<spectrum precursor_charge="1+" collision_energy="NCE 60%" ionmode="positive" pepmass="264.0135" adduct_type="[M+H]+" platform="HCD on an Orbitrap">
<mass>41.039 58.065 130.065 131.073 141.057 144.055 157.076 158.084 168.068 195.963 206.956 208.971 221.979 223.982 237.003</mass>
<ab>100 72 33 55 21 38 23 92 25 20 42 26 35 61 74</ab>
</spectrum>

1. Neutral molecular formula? C11H10BrN3
2. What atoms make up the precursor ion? C11H11BrN3+
3. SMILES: C=CCNc1ncnc2ccc(Br)cc12
4. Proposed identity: SMER28
